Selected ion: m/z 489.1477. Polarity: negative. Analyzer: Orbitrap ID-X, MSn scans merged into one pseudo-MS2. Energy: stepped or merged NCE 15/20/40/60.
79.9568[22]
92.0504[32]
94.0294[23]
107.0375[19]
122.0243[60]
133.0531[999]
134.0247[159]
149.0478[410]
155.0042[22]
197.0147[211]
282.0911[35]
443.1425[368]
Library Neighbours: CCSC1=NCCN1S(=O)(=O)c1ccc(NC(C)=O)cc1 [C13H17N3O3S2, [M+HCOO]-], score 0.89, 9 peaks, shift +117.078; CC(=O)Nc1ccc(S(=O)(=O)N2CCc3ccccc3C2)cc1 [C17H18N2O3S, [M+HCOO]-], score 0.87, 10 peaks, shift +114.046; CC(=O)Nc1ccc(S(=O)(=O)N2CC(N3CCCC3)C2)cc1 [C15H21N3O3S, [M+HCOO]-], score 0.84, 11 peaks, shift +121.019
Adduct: [M+HCOO]-
Neutral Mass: 444.1501
Candidate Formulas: C18H28N4O5S2 (-1.4 ppm), C24H26FO5P (-1.6 ppm), C19H34Cl2O5S (-2.0 ppm), C12H25ClF4N6O5 (-3.6 ppm); 125 CHNOPSFCl formulas within 5 ppm
Formula: C18H28N4O5S2
Smiles: C1CN(S(=O)(=O)N2CCCCCC2)CCN1S(=O)(=O)c1ccc(NC(C)=O)cc1
